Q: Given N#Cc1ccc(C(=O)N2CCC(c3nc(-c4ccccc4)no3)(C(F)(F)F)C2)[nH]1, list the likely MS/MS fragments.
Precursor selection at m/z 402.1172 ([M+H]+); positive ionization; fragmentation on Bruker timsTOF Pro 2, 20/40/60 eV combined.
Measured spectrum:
[402.117, 27.7] <C19H15F3N5O2+>
[310.080, 11.2] <C14H11F3N3O2+>
[284.101, 85.0] <C13H13F3N3O+>
[284.065, 18.0] <C12H9F3N3O2+>
[264.095, 25.6] <C13H12F2N3O+>
[244.089, 32.0]
[166.048, 45.2] <C6H7F3NO+>
[146.042, 100.0]
[145.040, 19.7]
[131.061, 15.4] <C8H7N2+>
[119.025, 49.0]
[118.047, 16.4] <C5H6F2N+>
[99.048, 6.5]
[98.040, 16.7]
[91.029, 13.9] <C5H3N2+>
[77.020, 5.5] <C3H3F2+>
